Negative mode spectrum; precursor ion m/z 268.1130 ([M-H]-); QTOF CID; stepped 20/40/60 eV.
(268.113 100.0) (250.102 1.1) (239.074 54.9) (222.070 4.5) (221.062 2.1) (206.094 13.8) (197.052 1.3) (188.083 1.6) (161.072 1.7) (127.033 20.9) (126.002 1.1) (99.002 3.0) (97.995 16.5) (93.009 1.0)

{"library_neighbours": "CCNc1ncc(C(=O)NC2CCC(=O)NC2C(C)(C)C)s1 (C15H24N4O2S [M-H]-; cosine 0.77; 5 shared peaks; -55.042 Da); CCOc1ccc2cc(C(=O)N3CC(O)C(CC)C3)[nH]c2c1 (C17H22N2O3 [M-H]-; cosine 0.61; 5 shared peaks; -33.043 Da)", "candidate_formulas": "C20H15N (-0.6 ppm), C12H19N3O2S (+1.8 ppm), C7H20ClN7S (+5.0 ppm), C8H19N3O7 (-7.5 ppm), C14H17F2NO2 (-9.1 ppm); 18 CHNOPSFCl formulas within 10 ppm", "formula": "C12H19N3O2S", "fragments": "239.074 C10H13N3O2S-, 222.070 C10H12N3OS-, 127.033 C5H7N2S-, 99.002 C3H3N2S-, 97.995 C3H2N2S-", "smiles": "CCNc1ncc(C(=O)NC2CCCCC2O)s1"}
